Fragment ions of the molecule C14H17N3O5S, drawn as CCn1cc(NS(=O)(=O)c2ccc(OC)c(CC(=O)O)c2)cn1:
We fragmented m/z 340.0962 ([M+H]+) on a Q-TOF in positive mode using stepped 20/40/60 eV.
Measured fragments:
- Dominant: 96.0562 [C4H6N3+] / 110.0717 [C5H8N3+] / 294.0912 [C13H16N3O3S+] / 340.0965 [C14H18N3O5S+]
- Intermediate: 91.0547 [C7H7+] / 109.0647 [C7H9O+] / 121.0650 [C8H9O+] / 137.0601 [C8H9O2+] / 169.0322 [C8H9O2S+] / 185.0270 [C8H9O3S+] / 322.0856 [C14H16N3O4S+]
- Minor: 69.0454 [C3H5N2+] / 77.0392 [C6H5+] / 83.0608 [C4H7N2+] / 84.0684 / 108.0560 [C5H6N3+] / 165.0549 [C9H9O3+] / 213.0226 [C9H9O4S+] / 229.0168 [C9H9O5S+]
